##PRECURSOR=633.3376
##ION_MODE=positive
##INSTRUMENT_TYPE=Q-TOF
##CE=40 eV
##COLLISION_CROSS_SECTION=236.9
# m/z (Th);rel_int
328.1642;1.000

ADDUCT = [2M+Na]+
FORMULA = C16H23N3O3
PRECURSOR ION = C32H46N6NaO6+
